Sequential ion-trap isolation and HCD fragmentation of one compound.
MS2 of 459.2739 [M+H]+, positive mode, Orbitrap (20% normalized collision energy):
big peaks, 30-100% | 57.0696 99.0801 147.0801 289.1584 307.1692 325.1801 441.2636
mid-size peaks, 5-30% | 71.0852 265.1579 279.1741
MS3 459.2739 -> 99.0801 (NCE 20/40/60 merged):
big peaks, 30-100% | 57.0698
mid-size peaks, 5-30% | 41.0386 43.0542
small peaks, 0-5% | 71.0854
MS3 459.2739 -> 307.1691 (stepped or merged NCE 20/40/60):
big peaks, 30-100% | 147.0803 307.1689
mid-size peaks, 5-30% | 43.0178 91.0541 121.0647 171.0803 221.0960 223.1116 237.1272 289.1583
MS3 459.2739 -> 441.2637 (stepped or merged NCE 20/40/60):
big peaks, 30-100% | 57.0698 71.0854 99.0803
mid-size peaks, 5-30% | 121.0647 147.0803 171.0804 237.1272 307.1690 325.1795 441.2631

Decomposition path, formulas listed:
C27H39O6+ -(C21H28O5)-> C6H11O+
C27H39O6+ -(C6H16O4)-> C21H23O2+
C27H39O6+ -(H2O)-> C27H37O5+
Formula: C27H38O6
Class: Lipids and lipid-like molecules > Steroids and steroid derivatives > Pregnane steroids
Smiles: CC(C)(C)CC(=O)OCC(=O)C1(O)CCC2C3CCC4=CC(=O)C=CC4(C)C3C(O)CC21C
Name: prednisolone tebutate
